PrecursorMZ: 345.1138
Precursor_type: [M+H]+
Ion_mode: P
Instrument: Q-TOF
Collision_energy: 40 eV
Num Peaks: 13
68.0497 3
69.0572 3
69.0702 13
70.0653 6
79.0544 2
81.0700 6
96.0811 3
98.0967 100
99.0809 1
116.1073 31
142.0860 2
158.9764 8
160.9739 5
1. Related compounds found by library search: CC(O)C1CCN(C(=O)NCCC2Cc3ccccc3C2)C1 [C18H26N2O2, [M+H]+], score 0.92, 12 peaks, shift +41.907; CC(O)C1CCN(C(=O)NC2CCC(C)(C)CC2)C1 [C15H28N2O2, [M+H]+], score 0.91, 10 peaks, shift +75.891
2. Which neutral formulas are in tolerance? C13H21N4O3PS (-2.0 ppm), C16H22Cl2N2O2 (+2.0 ppm), C12H15ClF2N8 (-3.2 ppm), C13H19F3O7 (-5.1 ppm), C12H22F2N2O3S2 (+7.4 ppm); 94 CHNOPSFCl formulas within 10 ppm
3. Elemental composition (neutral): C16H22Cl2N2O2
4. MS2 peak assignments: 116.1073 C6H14NO+, 98.0967 C6H12N+, 69.0702 C5H9+
5. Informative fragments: 70.0653 = pyrrolinium (proline/pyrrolidine immonium)
6. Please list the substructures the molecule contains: alcohol, urea, benzene ring, pyrrolidine, aryl chloride
7. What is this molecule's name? N-[3-(2,4-dichlorophenyl)propyl]-3-(1-hydroxyethyl)pyrrolidine-1-carboxamide
8. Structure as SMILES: c1cc(Cl)cc(Cl)c1CCCNC(=O)N1CCC(C(C)O)C1
